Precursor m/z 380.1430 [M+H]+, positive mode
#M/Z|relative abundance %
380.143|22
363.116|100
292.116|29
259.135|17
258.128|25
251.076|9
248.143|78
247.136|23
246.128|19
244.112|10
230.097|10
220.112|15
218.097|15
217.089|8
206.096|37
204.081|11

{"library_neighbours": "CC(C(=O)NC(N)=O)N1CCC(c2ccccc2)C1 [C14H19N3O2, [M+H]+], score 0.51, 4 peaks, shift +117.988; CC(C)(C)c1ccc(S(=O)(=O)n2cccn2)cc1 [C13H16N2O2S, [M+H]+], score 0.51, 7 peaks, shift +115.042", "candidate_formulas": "C21H21N3O2S (+0.7 ppm), C16H24F3N3S2 (-1.7 ppm), C19H26NO3PS (-3.6 ppm), C13H25F3NO6P (-3.8 ppm), C18H20ClF2N5 (-4.8 ppm); 57 CHNOPSFCl formulas within 5 ppm", "formula": "C21H21N3O2S", "neutral_losses": "H3N (ammonia) to 363.116", "smiles": "C1CCC(N)CN1c1c(C=C2SC(=O)NC2=O)cccc1-c1ccccc1", "instrument": "Orbitrap ID-X, MSn scans merged into one pseudo-MS2", "collision_energy": "stepped or merged NCE 15/20/40/60"}
